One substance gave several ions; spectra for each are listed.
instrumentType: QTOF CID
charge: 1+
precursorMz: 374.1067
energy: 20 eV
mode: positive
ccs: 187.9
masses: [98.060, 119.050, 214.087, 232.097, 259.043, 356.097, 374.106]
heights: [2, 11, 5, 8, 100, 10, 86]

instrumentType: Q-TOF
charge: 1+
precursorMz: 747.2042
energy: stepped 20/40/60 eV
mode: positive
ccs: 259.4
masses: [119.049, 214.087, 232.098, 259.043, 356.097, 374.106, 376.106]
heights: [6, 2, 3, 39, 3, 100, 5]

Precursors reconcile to 373.0994 from 374.1067 as [M+H]+; 373.0985 from 747.2042 as [2M+H]+.
Q: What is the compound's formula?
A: C19H19NO5S
Q: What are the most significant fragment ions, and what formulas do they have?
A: from the [M+H]+ precursor, 356.097 C19H18NO4S+, 259.043 C14H11O3S+, 232.097 C13H14NO3+, 214.087 C13H12NO2+, 119.050 C8H7O+
Q: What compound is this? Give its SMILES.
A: O=C(O)C1CCN(C(=O)c2cccc(CS(=O)(=O)c3ccccc3)c2)C1
